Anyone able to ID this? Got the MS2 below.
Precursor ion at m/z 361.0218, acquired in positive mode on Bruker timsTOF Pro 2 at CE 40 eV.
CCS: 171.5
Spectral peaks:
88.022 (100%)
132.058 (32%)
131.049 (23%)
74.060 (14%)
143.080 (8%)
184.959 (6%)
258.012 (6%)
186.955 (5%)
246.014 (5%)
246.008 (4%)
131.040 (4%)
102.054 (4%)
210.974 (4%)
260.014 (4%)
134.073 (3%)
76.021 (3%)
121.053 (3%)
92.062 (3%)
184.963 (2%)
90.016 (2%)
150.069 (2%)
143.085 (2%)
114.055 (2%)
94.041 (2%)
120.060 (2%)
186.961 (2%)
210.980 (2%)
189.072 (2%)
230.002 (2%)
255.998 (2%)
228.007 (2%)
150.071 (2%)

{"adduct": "[M+H]+", "formula": "C13H17BrN2O3S", "smiles": "O=C(NCC(O)COc1ccccc1Br)C1CSCN1"}
